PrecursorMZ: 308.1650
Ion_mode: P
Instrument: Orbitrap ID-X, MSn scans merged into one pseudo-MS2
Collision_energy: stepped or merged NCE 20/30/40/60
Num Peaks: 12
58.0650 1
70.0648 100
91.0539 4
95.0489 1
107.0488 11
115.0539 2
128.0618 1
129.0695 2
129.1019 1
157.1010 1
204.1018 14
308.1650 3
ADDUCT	[M+H-H2O]+
FORMULA	C20H23NO3
PRECURSOR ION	C20H22NO2+
SMILES	O=C(Cc1ccc(O)cc1)N1CCCC1CC(O)c1ccccc1
